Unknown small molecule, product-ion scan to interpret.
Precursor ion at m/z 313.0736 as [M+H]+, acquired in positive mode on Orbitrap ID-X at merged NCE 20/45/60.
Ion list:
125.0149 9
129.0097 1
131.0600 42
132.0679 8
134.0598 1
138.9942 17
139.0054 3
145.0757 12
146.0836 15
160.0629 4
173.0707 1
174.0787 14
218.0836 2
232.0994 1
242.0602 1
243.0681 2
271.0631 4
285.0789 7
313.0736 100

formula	C17H13ClN2O2
smiles	Cc1nc2ccccc2n(CC(=O)c2ccc(Cl)cc2)c1=O
